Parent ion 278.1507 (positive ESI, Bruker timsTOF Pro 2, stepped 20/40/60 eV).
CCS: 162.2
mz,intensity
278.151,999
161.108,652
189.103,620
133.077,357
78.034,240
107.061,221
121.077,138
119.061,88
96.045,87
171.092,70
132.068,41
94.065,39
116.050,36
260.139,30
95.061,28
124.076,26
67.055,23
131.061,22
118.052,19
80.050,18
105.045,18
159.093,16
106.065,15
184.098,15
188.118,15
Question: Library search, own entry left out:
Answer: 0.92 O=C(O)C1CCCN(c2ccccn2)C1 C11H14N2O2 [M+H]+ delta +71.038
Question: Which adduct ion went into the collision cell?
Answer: [M+H]+
Question: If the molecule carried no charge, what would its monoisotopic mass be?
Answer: 277.1426
Question: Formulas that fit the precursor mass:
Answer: C14H19N3O3 (+2.8 ppm), C12H24NO4P (-3.1 ppm), C14H19F4N (-7.0 ppm), C11H23N3O3S (-9.3 ppm); 12 CHNOPSFCl formulas within 10 ppm
Question: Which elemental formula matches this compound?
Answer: C14H19N3O3
Question: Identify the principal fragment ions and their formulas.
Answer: 189.103 C11H13N2O+; 161.108 C10H13N2+; 133.077 C8H9N2+; 107.061 C6H7N2+; 78.034 C5H4N+
Question: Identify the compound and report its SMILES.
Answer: O=C(O)CCNC(=O)C1CCCN(c2ccccn2)C1
Question: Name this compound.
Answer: 3-{[1-(pyridin-2-yl)piperidin-3-yl]formamido}propanoic acid
